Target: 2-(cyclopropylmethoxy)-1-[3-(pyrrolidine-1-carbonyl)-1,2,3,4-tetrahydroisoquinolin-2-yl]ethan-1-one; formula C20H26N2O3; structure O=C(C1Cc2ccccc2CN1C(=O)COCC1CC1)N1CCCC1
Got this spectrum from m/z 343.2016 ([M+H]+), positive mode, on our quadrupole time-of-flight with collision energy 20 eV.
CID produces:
strong (>30%): 190.089 244.133 [C15H18NO2+] 272.130 [C16H18NO3+] 273.131
medium (5-30%): 278.163
CCS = 265.3
